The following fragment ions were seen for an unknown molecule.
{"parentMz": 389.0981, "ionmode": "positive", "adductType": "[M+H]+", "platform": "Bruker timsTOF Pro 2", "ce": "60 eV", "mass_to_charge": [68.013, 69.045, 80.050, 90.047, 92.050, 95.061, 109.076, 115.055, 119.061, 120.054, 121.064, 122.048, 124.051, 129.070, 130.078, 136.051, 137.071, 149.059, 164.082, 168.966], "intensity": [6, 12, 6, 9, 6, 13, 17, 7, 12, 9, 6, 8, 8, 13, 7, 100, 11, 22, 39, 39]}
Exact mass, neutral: 388.0899. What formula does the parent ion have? C18H22BrN4O+. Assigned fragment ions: 168.966 C7H6Br+, 164.082 C8H10N3O+, 136.051 C6H6N3O+. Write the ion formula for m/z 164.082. C8H10N3O+. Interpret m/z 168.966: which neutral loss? C11H16N4O. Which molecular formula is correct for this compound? C18H21BrN4O. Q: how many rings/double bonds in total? 10. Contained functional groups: urea; benzene ring; pyrazole; aryl bromide. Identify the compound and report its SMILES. Cn1cc(NC(=O)N2CC(Cc3ccccc3Br)C2)c(C2CC2)n1. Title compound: 3-[(2-bromophenyl)methyl]-N-(3-cyclopropyl-1-methyl-1H-pyrazol-4-yl)azetidine-1-carboxamide.
